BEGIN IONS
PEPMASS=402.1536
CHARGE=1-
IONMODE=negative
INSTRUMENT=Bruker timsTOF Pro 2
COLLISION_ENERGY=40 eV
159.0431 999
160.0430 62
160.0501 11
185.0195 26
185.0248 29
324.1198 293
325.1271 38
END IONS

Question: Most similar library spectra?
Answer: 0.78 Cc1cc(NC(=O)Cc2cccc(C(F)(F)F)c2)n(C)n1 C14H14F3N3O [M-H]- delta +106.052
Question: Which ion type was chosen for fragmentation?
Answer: [M+HCOO]-
Question: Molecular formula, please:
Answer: C18H22F3NO3
Question: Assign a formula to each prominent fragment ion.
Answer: 324.1198 C17H17F3NO2-; 159.0431 C8H6F3-
Question: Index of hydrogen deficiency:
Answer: 7
Question: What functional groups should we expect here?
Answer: ester; amide; methoxy; benzene ring; trifluoromethyl
Question: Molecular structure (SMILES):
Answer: COC(=O)C1(CNC(=O)Cc2ccc(C(F)(F)F)cc2)CCCCC1
